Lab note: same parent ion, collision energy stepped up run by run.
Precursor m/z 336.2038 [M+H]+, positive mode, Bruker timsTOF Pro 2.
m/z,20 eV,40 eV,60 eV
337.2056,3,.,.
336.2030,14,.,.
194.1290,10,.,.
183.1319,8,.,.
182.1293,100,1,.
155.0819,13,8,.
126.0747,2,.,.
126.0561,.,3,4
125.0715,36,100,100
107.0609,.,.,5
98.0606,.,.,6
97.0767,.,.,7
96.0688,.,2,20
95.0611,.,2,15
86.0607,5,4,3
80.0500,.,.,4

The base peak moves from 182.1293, C9H16N3O+, at the lowest energy to 125.0715, C6H9N2O+, at the highest.
Annotate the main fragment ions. 182.1293 C9H16N3O+, 155.0819 C7H11N2O2+, 125.0715 C6H9N2O+, 96.0688 C5H8N2+, 95.0611 C5H7N2+
What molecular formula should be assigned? C16H25N5O3
Please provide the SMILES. COCc1cc(CNCC2OCCN(C)C2c2ccnn2C)no1
